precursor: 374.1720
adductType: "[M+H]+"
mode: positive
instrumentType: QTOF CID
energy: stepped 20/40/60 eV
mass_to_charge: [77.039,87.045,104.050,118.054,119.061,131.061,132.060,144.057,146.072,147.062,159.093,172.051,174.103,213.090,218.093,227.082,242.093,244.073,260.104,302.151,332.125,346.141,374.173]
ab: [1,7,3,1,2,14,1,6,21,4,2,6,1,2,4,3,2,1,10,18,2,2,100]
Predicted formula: C19H23N3O5. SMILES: CC(C)OC1(c2nc(-c3ccc(N4CCCOC4=O)cc3)no2)CCOC1.
